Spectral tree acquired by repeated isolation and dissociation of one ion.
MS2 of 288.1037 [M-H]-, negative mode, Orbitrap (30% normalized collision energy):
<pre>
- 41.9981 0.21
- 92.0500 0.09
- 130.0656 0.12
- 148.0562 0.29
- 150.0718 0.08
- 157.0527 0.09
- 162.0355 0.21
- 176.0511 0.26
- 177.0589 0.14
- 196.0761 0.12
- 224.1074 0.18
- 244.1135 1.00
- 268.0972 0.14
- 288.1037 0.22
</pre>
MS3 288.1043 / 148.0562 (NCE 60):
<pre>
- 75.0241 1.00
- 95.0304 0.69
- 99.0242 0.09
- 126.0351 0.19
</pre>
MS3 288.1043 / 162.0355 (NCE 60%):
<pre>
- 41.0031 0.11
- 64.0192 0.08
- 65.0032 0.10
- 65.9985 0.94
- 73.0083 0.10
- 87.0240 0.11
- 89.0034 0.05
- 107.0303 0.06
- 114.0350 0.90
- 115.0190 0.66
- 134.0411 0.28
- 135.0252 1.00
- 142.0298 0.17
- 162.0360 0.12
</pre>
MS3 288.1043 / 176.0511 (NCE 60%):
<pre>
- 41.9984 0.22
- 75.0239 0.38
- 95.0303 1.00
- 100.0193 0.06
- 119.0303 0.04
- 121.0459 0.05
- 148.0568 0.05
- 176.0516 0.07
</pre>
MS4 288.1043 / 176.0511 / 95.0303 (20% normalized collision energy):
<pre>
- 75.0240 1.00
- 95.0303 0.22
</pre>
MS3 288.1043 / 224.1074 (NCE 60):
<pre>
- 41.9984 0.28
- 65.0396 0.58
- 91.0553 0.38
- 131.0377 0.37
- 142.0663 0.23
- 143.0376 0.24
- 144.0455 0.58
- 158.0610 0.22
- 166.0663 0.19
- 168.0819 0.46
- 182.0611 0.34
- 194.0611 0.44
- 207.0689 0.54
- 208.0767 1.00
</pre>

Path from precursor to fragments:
C16H15FNO3-, minus C7H8O3 gives C9H7FN-
C16H15FNO3-, minus CHFO2 gives C15H14NO-
Question: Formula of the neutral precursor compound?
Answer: C16H16FNO3
Question: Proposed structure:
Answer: O=C(O)c1ccc(F)c2c1CN(C(=O)C1CC=CC1)CC2
